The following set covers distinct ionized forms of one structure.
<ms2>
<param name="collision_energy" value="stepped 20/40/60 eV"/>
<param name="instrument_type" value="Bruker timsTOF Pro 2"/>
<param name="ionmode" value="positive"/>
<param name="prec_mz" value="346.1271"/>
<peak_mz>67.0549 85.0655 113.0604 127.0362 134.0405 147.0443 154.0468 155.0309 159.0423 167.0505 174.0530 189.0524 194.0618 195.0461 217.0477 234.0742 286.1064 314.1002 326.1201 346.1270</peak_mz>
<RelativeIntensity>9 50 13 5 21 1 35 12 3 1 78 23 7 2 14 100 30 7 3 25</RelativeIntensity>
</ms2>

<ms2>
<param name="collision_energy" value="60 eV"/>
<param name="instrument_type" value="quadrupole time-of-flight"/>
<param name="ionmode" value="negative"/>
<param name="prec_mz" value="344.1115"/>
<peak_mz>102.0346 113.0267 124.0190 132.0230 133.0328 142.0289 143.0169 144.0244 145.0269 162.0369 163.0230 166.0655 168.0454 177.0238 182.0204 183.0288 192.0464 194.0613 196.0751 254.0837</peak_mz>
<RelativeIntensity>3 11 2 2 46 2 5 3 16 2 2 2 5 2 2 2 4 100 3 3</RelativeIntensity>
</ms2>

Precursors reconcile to 345.1198 from 346.1271 as [M+H]+; 345.1188 from 344.1115 as [M-H]-.
FORMULA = C16H18F3NO4
FRAGMENTS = from the [M-H]- precursor, 194.0613 C13H8NO-; 192.0464 C10H7FNO2-; 168.0454 C11H6NO-; 145.0269 C7H4F3-; 102.0346 C7H4N-
SMILES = c1cccc(C(NC(=O)C2CCOCC2)C(=O)OC)c1C(F)(F)F
